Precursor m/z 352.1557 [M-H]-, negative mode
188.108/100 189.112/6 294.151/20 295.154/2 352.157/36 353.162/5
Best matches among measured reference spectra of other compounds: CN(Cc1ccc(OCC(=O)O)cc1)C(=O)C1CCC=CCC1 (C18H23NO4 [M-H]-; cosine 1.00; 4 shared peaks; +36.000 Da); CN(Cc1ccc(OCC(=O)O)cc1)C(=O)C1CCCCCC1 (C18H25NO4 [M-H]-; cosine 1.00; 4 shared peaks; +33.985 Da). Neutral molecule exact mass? 353.1627. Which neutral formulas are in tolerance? C21H23NO4 (+0.8 ppm), C14H20F5N5 (-2.6 ppm), C15H24N5O3P (+3.7 ppm), C10H24F4N5O2P (+7.4 ppm), C18H27NO4S (-8.8 ppm); 49 CHNOPSFCl formulas within 10 ppm. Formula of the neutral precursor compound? C21H23NO4. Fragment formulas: 294.151 C19H20NO2-, 188.108 C12H14NO-. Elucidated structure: Cc1ccccc1C1CC1C(=O)N(C)Cc1ccc(OCC(=O)O)cc1. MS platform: Bruker timsTOF Pro 2. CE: 20 eV. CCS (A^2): 185.9.
